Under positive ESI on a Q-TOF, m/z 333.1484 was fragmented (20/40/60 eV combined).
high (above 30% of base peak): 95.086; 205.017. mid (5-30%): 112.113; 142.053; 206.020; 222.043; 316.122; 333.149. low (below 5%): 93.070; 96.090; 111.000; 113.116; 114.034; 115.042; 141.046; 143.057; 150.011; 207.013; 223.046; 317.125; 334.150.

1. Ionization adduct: [M+H]+
2. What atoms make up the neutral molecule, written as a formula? C17H21ClN4O
3. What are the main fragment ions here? 316.122 C17H19ClN3O+; 222.043 C10H9ClN3O+; 205.017 C10H6ClN2O+; 142.053 C9H6N2+; 141.046 C9H5N2+; 112.113 C7H14N+; 95.086 C7H11+
4. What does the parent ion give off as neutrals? H3N (ammonia) to 316.122
5. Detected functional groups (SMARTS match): amide, primary amine, benzene ring, pyrazole, aryl chloride
6. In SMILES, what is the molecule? NCC1CCC(NC(=O)c2ccn(-c3ccc(Cl)cc3)n2)CC1
